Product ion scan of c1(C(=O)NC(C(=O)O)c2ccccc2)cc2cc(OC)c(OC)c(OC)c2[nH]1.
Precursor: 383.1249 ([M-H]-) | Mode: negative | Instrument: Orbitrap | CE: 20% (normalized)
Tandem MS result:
309.0857 (0.482) (C17H13N2O4-) | 324.1093 (0.959) (C18H16N2O4-) | 339.1324 (1.000) (C19H19N2O4-)
